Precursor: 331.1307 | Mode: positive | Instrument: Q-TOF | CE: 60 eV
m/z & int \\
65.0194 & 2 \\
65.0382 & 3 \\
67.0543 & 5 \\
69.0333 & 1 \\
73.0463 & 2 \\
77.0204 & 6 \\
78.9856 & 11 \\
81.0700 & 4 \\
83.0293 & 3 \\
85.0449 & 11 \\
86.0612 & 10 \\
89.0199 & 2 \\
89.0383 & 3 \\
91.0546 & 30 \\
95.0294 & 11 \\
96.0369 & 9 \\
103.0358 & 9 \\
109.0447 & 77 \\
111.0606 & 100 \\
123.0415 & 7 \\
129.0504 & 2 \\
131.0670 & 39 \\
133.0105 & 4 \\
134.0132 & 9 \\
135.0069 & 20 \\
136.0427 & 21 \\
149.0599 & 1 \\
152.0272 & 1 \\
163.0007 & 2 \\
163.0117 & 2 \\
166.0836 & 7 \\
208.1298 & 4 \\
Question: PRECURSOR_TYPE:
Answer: [M+H]+
Question: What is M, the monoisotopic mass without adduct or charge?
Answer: 330.1225
Question: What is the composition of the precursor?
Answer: C12H22F3N2O3S+
Question: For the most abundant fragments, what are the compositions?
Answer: 136.0427 C4H10NO2S+, 131.0670 C7H9F2+, 111.0606 C7H8F+, 109.0447 C7H6F+, 85.0449 C5H6F+
Question: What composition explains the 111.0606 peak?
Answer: C7H8F+
Question: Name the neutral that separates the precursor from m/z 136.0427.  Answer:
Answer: C8H12F3NO
Question: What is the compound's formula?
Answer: C12H21F3N2O3S
Question: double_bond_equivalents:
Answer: 2
Question: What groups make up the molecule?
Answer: amide, sulfonamide, trifluoromethyl
Question: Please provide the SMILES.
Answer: CC(C)(NS(C)(=O)=O)C(=O)NC1CCC(C(F)(F)F)CC1
